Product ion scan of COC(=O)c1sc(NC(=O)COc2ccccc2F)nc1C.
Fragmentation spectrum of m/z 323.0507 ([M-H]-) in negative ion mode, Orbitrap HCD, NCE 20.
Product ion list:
111.0247 384
171.0228 30
172.0068 94
211.0177 165
265.0446 191
275.0490 229
303.0440 31
323.0501 999
